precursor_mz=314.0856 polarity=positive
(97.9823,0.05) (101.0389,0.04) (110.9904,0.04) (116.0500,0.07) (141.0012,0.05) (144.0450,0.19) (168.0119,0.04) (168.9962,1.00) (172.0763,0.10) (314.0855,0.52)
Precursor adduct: [M+H]+
Formulas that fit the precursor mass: C8H16ClN5O6 (-1.9 ppm), C9H17ClFN5O2S (+2.5 ppm), C17H15NO3S (+3.4 ppm), C9H11F4N5O3 (-4.7 ppm), C10H12FN7O2S (+8.3 ppm); 48 CHNOPSFCl formulas within 10 ppm
Write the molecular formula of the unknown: C17H15NO3S
Tentative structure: c1(C(=O)OC)ccc(C(=O)N(CC)c2cccc(C#C)c2)s1
MS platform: Bruker timsTOF Pro 2
Energy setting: stepped 20/40/60 eV
